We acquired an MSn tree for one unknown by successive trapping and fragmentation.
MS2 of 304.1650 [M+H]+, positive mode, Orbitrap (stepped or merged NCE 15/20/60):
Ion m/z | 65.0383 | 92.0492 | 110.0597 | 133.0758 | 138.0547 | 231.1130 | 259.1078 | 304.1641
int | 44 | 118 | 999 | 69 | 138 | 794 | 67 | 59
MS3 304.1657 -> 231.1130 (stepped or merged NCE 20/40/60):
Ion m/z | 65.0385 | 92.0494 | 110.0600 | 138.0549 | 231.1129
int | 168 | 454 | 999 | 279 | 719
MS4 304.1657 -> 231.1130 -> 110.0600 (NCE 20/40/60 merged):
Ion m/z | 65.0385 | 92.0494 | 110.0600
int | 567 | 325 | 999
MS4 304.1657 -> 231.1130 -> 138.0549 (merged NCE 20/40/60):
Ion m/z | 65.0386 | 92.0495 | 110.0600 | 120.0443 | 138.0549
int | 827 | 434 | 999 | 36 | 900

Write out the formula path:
C16H22N3O3+ -(C3H7NO)-> C13H15N2O2+ -(C7H7NO)-> C6H8NO+
C16H22N3O3+ -(C3H7NO)-> C13H15N2O2+ -(C6H7N)-> C7H8NO2+
Elemental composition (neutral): C16H21N3O3
Q: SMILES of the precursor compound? O=C(c1cccc(C)n1)N1C(C(=O)N(C)C)CC2OCCC21
